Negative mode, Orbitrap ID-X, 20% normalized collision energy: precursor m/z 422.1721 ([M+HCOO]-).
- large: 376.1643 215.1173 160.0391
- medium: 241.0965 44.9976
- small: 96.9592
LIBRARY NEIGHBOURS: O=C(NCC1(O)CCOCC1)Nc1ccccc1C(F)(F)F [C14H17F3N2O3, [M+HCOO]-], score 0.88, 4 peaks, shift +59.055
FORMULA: C22H23N3O3
SMILES: CC(C)Cn1nc(CC(=O)NCC(=O)c2ccccc2)c2ccccc2c1=O
NAME: EiM08-38448
